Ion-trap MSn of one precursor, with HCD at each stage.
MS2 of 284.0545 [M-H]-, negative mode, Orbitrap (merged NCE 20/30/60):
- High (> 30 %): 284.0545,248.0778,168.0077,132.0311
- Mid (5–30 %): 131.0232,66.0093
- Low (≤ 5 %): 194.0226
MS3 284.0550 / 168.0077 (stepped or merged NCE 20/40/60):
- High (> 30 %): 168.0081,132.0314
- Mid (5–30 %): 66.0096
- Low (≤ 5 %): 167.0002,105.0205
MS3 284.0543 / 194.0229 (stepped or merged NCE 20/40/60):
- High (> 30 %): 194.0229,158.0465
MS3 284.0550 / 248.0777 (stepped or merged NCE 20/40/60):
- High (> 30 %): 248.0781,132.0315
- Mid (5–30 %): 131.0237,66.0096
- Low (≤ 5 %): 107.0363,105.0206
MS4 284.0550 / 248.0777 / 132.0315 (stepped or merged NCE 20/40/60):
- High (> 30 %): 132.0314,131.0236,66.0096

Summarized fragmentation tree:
C10H11ClN5O3-, minus C5H8O3 gives C5H3ClN5-
C10H11ClN5O3-, minus C3H6O3 gives C7H5ClN5-
C10H11ClN5O3-, minus ClH gives C10H10N5O3-, minus C5H8O3 gives C5H2N5-
- Best-fit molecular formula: C10H12ClN5O3
- Chemical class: Nucleosides, nucleotides, and analogues > Purine nucleosides > Purine 2-deoxyribonucleosides
- Assigned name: Cladribine
- Propose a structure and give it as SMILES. Nc1nc(Cl)nc2c1ncn2C1CC(O)C(CO)O1
